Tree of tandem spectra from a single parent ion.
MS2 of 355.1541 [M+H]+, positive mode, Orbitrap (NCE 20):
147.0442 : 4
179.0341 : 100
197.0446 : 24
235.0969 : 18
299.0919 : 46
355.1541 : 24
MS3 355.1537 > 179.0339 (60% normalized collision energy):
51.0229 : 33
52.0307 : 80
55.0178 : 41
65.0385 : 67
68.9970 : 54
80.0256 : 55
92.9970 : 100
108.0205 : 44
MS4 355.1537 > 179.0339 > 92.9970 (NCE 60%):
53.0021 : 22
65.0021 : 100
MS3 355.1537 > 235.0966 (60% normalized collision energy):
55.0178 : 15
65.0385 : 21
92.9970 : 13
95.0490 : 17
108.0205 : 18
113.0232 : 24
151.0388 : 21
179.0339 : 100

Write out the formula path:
C21H23O5+ -(C12H16O)-> C9H7O4+
C21H23O5+ -(C8H8O)-> C13H15O4+
Question: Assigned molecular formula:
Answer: C21H22O5
Question: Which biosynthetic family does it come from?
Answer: Shikimates and Phenylpropanoids; Flavonoids; Flavanones
Question: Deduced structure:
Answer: c12c(CC=C(C)C)c(O)cc(OC)c1C(=O)CC(c1ccc(O)cc1)O2
Question: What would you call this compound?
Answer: Isoxanthohumol(Sophora)
